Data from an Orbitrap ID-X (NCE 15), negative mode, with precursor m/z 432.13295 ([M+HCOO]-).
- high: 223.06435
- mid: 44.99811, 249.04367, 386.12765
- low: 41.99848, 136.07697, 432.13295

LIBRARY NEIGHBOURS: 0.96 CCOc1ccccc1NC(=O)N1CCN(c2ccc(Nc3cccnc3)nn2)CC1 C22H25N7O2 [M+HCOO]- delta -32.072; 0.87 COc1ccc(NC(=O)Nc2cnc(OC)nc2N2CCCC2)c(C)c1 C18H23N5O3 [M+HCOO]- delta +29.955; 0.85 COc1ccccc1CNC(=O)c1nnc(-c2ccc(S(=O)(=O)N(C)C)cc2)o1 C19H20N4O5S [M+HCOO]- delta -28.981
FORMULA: C20H22ClN3O3
SMILES: CCOc1ccccc1NC(=O)NCC1CC(=O)N(c2ccc(Cl)cc2)C1
